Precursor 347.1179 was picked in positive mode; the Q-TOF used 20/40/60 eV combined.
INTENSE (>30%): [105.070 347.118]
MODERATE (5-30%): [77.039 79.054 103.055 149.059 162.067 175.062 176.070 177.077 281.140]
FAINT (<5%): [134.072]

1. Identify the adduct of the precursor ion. [M+H]+
2. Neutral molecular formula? C16H18N4O3S
3. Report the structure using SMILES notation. Cc1ccc(C)c(S(=O)(=O)NCCc2nnc(-c3ccco3)[nH]2)c1
